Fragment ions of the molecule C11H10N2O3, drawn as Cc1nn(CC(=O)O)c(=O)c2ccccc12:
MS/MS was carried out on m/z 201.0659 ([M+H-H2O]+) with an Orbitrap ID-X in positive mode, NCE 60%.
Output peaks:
89.038 : 0.116; 91.054 : 0.131; 103.054 : 0.344; 116.049 : 0.300; 117.057 : 0.120; 118.041 : 0.127; 118.065 : 0.169; 128.049 : 0.144; 130.028 : 0.196 "C8H4NO+"; 134.060 : 0.113; 143.060 : 0.145 "C9H7N2+"; 145.052 : 0.413; 145.076 : 0.116 "C9H9N2+"; 146.060 : 1.000; 155.060 : 0.356 "C10H7N2+"; 173.071 : 0.284 "C10H9N2O+"
